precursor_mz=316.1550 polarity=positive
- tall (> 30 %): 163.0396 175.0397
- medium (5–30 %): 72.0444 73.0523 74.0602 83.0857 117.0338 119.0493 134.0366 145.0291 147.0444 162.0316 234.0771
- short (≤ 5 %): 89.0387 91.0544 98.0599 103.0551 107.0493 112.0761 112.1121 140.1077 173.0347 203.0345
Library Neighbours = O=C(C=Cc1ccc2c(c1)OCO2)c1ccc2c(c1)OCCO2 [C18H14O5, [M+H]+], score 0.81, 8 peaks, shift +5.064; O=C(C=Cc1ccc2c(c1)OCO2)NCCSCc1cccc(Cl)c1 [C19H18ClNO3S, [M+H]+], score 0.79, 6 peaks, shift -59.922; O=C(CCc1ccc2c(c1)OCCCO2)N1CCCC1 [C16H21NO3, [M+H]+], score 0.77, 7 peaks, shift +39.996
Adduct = [M+H]+
Neutral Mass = 315.1471
Formula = C18H21NO4
Precursor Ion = C18H22NO4+
Name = N-cyclohexyl-N-methyl-2-[(2-oxo-2H-chromen-7-yl)oxy]acetamide
Smiles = CN(C(=O)COc1ccc2ccc(=O)oc2c1)C1CCCCC1
Instrument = Bruker timsTOF Pro 2
Collision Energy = 40 eV
Ccs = 182.6
